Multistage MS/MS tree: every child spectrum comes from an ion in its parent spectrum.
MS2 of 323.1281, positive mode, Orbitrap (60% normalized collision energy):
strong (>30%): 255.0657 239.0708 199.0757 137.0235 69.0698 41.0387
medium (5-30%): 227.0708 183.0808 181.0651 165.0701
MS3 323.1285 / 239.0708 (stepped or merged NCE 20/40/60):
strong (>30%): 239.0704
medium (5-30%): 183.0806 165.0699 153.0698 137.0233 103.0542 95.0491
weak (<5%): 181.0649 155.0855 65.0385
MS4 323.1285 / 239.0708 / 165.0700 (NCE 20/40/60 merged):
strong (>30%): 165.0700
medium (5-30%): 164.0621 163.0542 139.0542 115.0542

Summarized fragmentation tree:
C20H19O4+, minus C5H8O gives C15H11O3+
Q: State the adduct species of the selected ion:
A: [M+H]+
Q: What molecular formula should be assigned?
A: C20H18O4
Q: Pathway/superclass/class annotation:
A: Shikimates and Phenylpropanoids; Isoflavonoids; Isoflavones
Q: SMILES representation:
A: CC(C)=CCc1cc(-c2coc3cc(O)ccc3c2=O)ccc1O
Q: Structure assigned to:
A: Neobavaisoflavone
